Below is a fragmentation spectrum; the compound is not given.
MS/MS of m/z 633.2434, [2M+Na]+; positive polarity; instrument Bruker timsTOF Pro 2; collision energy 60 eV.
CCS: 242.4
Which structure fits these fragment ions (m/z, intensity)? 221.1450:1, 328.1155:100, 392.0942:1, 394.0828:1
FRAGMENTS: 328.1155 C16H19NNaO5+
FORMULA: C16H19NO5
SMILES: O=C(O)CCC1CCCN(C(=O)c2ccc3c(c2)OCO3)C1
